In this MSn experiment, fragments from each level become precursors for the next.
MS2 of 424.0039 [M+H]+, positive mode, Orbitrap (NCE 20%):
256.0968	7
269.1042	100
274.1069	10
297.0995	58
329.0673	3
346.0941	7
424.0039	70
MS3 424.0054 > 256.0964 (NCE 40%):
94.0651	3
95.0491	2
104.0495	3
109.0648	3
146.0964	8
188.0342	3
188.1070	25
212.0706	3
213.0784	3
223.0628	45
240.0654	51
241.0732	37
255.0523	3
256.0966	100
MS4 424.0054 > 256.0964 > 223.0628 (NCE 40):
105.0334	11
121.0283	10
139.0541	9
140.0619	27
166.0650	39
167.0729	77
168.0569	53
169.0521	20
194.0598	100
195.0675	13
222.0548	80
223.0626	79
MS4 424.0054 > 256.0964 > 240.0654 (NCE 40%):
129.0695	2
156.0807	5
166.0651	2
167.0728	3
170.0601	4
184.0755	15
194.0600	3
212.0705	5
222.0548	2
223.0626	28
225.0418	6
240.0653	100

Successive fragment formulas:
C17H15INO4+ -(C2HIO)-> C15H14NO3+ -(CH5O)-> C14H9NO2+
C17H15INO4+ -(C2HIO)-> C15H14NO3+ -(CH4)-> C14H10NO3+
Formula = C17H14INO4
Smiles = c1ccccc1-n1c(C(C)C)cc2oc(=O)c(I)c(O)c2c1=O
